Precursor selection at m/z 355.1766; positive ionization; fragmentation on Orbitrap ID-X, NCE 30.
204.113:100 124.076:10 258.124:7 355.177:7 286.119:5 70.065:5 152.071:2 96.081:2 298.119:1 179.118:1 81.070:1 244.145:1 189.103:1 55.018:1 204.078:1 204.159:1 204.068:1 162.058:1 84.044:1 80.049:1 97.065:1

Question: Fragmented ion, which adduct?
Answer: [M+H]+
Question: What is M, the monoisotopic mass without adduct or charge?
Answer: 354.1692
Question: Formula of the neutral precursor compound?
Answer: C19H22N4O3
Question: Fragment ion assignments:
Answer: 286.119 C15H16N3O3+, 258.124 C14H16N3O2+, 204.113 C11H14N3O+, 124.076 C7H10NO+, 70.065 C4H8N+
Question: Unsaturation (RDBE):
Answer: 11
Question: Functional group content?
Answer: lactam; pyridine
Question: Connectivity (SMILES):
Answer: CC1CCCc2cc(-c3noc(C4CC(=O)N(C5CC5)C4)n3)c(=O)[nH]c21
